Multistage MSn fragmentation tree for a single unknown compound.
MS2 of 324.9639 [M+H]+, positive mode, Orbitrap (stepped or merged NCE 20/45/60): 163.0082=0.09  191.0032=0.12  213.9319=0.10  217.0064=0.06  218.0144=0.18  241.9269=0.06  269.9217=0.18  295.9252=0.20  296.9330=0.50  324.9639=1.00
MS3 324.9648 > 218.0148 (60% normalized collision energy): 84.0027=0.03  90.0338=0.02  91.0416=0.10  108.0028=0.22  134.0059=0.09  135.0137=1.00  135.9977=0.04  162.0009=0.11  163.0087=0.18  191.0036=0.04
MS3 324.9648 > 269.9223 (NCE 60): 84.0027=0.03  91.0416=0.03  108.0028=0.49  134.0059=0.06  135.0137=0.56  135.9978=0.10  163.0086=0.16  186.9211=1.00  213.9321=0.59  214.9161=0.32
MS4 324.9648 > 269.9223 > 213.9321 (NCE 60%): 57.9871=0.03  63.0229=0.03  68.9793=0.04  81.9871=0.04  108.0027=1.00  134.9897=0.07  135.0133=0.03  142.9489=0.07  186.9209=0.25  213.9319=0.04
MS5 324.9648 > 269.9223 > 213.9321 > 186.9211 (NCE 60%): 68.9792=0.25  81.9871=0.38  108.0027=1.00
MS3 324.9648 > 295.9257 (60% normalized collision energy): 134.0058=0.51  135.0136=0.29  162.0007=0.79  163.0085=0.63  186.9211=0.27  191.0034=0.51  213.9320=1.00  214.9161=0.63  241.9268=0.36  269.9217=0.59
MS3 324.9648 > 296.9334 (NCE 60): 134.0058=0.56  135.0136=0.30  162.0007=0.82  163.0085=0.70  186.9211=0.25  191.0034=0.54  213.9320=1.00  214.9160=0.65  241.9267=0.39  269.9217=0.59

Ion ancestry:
C12H10BrN2O2S+ -(C2H4Br)-> C10H6N2O2S+
C12H10BrN2O2S+ -(C3H5N)-> C9H5BrNO2S+ -(C2O2)-> C7H5BrNS+ -(CHN)-> C6H4BrS+
C12H10BrN2O2S+ -(C2H5)-> C10H5BrN2O2S+
C12H10BrN2O2S+ -(C2H4)-> C10H6BrN2O2S+
Formula	C12H9BrN2O2S
Smiles	CCOc1c(Br)ccc2c1sc1nc[nH]c(=O)c12
